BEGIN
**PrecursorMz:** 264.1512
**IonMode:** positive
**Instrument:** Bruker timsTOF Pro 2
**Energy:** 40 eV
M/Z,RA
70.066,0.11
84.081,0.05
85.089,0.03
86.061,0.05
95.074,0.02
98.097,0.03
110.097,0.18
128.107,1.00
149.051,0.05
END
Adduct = [M+H]+
Candidate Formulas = C16H22ClN (-0.6 ppm), C14H18FN3O (+2.0 ppm), C12H23FNO2P (-4.3 ppm), C9H21N5O2S (+8.8 ppm); 10 CHNOPSFCl formulas within 10 ppm
Formula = C14H18FN3O
Fragments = 128.107 C7H14NO+; 110.097 C7H12N+; 86.061 C4H8NO+; 84.081 C5H10N+; 70.066 C4H8N+
Smiles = CC1CN(Cc2nc3c(F)cccc3[nH]2)CC(C)O1
Name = 2-{[(2R,6S)-2,6-dimethylmorpholin-4-yl]methyl}-4-fluoro-1H-1,3-benzodiazole
